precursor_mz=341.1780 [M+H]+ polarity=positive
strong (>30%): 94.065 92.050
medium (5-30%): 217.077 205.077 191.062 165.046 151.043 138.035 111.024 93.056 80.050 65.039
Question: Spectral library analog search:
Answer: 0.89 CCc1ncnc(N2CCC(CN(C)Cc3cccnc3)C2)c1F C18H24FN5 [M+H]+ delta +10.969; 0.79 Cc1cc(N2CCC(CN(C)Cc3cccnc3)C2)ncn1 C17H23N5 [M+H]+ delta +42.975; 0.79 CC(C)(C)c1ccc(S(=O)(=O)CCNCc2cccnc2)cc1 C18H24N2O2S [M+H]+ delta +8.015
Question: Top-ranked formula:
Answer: C19H21FN4O
Question: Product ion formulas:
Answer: 205.077 C11H10FN2O+, 94.065 C6H8N+, 92.050 C6H6N+
Question: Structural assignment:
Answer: CN(Cc1cccnc1)CC1CCN(c2nc3cc(F)ccc3o2)C1
Question: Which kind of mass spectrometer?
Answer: Bruker timsTOF Pro 2
Question: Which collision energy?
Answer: 60 eV
Question: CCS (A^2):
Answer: 173.7
